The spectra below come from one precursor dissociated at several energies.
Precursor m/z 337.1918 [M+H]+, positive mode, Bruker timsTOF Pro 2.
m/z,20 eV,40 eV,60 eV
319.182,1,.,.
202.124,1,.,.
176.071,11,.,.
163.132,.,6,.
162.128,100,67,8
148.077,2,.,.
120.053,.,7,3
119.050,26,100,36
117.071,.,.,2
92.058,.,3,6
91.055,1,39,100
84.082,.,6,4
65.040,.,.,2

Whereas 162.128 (C11H16N+) is the most intense fragment under gentle conditions, 91.055 (C7H7+) prevails under harsh ones.
{"fragments": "176.071 C10H10NO2+, 162.128 C11H16N+, 119.050 C8H7O+, 91.055 C7H7+", "formula": "C21H24N2O2", "smiles": "Cc1ccccc1C(=O)NCC(=O)N1CCC(c2ccccc2)CC1", "name": "2-methyl-N-[2-oxo-2-(4-phenylpiperidin-1-yl)ethyl]benzamide"}
